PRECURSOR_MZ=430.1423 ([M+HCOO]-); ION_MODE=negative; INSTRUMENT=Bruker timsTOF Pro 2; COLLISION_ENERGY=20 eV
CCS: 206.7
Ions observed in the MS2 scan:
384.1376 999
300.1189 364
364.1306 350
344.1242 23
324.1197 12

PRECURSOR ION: C19H23F3N3O3S-
FORMULA: C18H22F3N3OS
RDBE: 8
GROUPS: amide, tertiary amine, benzene ring, piperidine, thiazole, trifluoromethyl
SMILES: Cc1ccc2sc(CN3CCCC(CNC(=O)CC(F)(F)F)C3)nc2c1
